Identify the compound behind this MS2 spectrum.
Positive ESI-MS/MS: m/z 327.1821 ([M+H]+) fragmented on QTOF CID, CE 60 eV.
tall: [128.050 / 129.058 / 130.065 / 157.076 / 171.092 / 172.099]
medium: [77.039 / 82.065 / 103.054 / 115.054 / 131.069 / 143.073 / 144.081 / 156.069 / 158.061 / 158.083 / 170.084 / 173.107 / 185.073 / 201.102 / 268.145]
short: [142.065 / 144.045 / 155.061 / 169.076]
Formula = C18H22N4O2
Name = (3S,4S)-1-[2-(dimethylamino)quinoline-4-carbonyl]-4-methylpyrrolidine-3-carboxamide
Smiles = CC1CN(C(=O)c2cc(N(C)C)nc3ccccc23)CC1C(N)=O
